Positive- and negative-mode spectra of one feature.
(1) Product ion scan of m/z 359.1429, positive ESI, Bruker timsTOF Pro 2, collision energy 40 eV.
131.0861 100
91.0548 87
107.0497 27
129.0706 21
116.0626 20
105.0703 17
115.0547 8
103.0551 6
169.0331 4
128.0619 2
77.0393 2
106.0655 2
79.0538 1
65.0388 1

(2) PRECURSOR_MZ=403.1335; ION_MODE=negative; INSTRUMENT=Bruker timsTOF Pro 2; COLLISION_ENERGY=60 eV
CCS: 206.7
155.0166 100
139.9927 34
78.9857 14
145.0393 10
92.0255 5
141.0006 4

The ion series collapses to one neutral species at 358.1356 from 359.1429 as [M+H]+, 358.1353 from 403.1335 as [M+HCOO]-.
formula	C19H22N2O3S
fragments	from the [M+H]+ precursor, 131.0861 C10H11+, 129.0706 C10H9+, 116.0626 C9H8+, 105.0703 C8H9+, 91.0548 C7H7+
smiles	CS(=O)(=O)c1ccc(CNC(=O)NC2CC(c3ccccc3)C2)cc1
